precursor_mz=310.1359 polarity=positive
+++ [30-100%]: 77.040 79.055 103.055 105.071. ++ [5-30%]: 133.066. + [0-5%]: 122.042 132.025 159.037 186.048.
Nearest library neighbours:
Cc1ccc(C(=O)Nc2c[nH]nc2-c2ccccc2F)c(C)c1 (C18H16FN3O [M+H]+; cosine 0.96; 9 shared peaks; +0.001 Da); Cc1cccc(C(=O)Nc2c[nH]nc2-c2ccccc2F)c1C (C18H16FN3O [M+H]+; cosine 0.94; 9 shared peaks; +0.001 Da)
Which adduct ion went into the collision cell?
[M+H-2H2O]+
Which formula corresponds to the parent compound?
C18H23N3O2S
Determine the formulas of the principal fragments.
105.071 C8H9+; 103.055 C8H7+; 79.055 C6H7+; 77.040 C6H5+
What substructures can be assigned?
alcohol, urea, benzene ring, thiazole
Inferred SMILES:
Cc1nc(C(C)NC(=O)N(CCO)C2CCc3ccccc32)cs1
MS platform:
Bruker timsTOF Pro 2
Energy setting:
60 eV
Collision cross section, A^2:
179.3
